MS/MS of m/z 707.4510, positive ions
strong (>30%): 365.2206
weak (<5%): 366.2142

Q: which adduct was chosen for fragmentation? [2M+Na]+. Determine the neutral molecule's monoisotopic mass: 342.2307. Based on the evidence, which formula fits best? C21H30N2O2. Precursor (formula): C42H60N4NaO4+. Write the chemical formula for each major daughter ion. 365.2206 C21H30N2NaO2+. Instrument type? Bruker timsTOF Pro 2. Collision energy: 40 eV. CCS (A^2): 271.8.
